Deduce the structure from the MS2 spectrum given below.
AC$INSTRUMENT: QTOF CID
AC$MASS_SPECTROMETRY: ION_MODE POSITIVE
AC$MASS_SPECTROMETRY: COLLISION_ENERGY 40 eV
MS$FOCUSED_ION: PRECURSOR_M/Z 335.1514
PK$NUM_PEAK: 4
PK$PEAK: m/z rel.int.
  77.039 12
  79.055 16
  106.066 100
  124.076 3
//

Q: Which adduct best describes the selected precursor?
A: [M+H]+
Q: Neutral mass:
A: 334.1430
Q: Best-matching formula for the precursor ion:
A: C19H19N4O2+
Q: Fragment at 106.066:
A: C7H8N+
Q: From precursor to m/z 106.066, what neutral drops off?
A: C12H11N3O2
Q: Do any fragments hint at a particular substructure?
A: 77.039 = phenyl
Q: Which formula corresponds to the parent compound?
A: C19H18N4O2
Q: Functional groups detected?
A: amide, benzene ring, pyridine
Q: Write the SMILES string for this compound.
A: Cc1ccc(-c2nc(-c3ccc(C(=O)NC4CC4)cc3)no2)nc1C
